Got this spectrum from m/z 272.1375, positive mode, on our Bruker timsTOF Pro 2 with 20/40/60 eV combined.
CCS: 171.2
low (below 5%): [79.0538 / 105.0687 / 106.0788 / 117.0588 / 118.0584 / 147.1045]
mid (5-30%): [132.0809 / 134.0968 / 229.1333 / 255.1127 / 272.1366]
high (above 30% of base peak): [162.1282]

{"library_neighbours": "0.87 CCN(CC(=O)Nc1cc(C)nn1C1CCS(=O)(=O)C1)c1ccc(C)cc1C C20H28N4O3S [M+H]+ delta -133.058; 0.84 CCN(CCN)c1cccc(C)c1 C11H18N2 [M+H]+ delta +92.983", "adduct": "[M+Na]+", "neutral_mass": "249.1477", "formula": "C13H19N3O2", "fragments": "255.1127 C13H16N2NaO2+; 162.1282 C11H16N+; 132.0809 C9H10N+", "smiles": "CCN(CC(=O)NC(N)=O)c1ccc(C)cc1C", "name": "{2-[(2,4-dimethylphenyl)(ethyl)amino]acetyl}urea"}
